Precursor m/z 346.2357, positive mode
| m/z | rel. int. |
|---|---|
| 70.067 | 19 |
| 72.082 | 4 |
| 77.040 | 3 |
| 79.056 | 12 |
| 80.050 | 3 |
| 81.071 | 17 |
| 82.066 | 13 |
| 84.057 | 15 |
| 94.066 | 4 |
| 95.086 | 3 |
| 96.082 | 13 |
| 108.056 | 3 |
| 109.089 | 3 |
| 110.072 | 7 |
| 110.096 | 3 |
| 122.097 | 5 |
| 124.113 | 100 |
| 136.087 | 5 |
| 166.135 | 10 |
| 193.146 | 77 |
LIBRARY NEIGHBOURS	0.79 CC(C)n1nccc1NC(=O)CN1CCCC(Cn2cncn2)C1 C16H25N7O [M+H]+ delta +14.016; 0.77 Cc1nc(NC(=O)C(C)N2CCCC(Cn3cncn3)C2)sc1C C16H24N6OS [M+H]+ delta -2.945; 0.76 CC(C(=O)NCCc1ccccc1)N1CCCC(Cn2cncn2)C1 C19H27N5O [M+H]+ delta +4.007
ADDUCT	[M+H]+
CANDIDATE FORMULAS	C14H28FN7O2 (-1.2 ppm), C17H27N7O (+2.1 ppm), C16H31N3O5 (+5.9 ppm), C19H36ClNS (+7.9 ppm); 17 CHNOPSFCl formulas within 10 ppm
FORMULA	C17H27N7O
GROUPS	amide; tertiary amine; piperidine; pyrazole
SMILES	CC(C(=O)Nc1ccnn1C(C)C)N1CCCC(Cn2cncn2)C1
INSTRUMENT	Bruker timsTOF Pro 2
COLLISION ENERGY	60 eV
CCS	183.3
